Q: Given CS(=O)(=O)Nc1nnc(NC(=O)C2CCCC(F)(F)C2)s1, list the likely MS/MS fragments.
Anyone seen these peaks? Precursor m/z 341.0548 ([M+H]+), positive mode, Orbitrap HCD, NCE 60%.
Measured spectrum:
m/z (Th): 55.054,73.993,79.054,91.054,95.049,99.060,116.015,117.023,121.065,195.000
Intensity: 0.04,0.16,0.19,0.14,0.05,0.63,1.00,0.07,0.58,0.10
assignment: C4H7+,-,C6H7+,-,C6H7O+,C6H8F+,-,C2H5N4S+,-,C3H7N4O2S2+
